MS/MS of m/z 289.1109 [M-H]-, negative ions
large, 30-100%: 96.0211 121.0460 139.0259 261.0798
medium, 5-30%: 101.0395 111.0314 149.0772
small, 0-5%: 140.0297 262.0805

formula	C14H15FN4O2
precursor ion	C14H14FN4O2-
fragments	261.0798 C12H10FN4O2-, 149.0772 C10H10F-, 139.0259 C4H3N4O2-, 121.0460 C8H6F-, 111.0314 C3H3N4O-, 101.0395 C8H5-
rdbe	9
groups	amide; benzene ring; aryl fluoride
smiles	O=C(NCc1n[nH]c(=O)[nH]1)C1(c2cccc(F)c2)CCC1
instrument	Bruker timsTOF Pro 2
collision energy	40 eV
ccs	172.8
